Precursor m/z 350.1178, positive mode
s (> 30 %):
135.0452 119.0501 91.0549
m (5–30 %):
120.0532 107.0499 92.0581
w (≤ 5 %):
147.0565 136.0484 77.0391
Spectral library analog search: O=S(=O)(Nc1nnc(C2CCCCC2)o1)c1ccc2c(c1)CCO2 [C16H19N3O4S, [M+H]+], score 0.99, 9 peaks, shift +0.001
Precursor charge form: [M+H]+
Candidate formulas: C16H19N3O4S (+2.6 ppm), C17H20FN3S2 (+6.5 ppm), C9H22ClFN5O4P (+6.7 ppm), C10H24NO10P (-9.3 ppm), C19H13F2N5 (-9.7 ppm); 88 CHNOPSFCl formulas within 10 ppm
Formula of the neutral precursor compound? C16H19N3O4S
Parent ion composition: C16H20N3O4S+
Main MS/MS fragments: 147.0565 C8H7N2O+; 119.0501 C8H7O+; 107.0499 C7H7O+; 91.0549 C7H7+; 77.0391 C6H5+
Structure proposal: O=S(=O)(Nc1nnc(CC2CCCC2)o1)c1ccc2c(c1)CCO2
Instrument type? Bruker timsTOF Pro 2
Which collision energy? 60 eV
CCS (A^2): 186.5
